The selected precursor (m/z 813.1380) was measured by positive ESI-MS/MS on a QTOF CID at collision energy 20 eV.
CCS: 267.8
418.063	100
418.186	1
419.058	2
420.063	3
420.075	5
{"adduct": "[2M+Na]+", "formula": "C18H22BrNO4"}
